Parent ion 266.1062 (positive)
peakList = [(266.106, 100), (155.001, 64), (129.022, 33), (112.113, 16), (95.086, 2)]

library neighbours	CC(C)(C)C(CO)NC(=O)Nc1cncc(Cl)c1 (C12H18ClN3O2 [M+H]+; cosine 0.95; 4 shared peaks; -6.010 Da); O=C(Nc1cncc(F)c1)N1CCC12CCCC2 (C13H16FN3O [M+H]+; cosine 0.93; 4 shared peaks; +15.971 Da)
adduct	[M+H]+
candidate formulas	C13H16ClN3O (+2.8 ppm), C6H10F3N9 (-8.3 ppm), C16H12FN3 (-9.8 ppm); 20 CHNOPSFCl formulas within 10 ppm
formula	C13H16ClN3O
precursor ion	C13H17ClN3O+
rdbe	7
smiles	O=C(Nc1cncc(Cl)c1)NC12CCC(CC1)C2
instrument	Bruker timsTOF Pro 2
collision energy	20 eV
ccs	168.0
